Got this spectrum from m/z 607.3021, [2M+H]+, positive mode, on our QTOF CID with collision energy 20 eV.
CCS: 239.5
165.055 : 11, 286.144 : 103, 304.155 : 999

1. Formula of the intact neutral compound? C17H21NO4
2. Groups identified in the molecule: carboxylic acid, amide, methoxy, benzene ring
3. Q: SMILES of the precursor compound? COc1ccc(CNC(=O)C2C3CCCCC32)cc1C(=O)O
